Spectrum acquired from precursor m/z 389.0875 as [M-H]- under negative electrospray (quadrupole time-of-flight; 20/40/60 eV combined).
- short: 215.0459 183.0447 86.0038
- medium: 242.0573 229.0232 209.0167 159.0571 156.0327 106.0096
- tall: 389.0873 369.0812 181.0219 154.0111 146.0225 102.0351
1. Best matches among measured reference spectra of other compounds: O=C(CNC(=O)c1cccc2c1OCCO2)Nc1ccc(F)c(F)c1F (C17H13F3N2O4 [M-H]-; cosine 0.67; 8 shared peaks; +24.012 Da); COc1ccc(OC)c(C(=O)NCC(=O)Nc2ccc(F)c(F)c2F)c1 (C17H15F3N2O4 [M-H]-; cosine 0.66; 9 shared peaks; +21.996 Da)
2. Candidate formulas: C18H13F3N4O3 (+2.1 ppm), C14H22Cl2F2N2O4 (+5.9 ppm), C18H25Cl2O3P (+7.5 ppm); 181 CHNOPSFCl formulas within 10 ppm
3. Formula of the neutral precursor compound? C18H13F3N4O3
4. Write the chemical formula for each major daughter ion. 369.0812 C18H11F2N4O3-, 154.0111 C7H2F2NO-, 146.0225 C6H3F3N-
5. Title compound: 2-[(3-methyl-4-oxo-3,4-dihydrophthalazin-1-yl)formamido]-N-(2,3,4-trifluorophenyl)acetamide
6. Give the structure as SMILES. Cn1nc(C(=O)NCC(=O)Nc2ccc(F)c(F)c2F)c2ccccc2c1=O
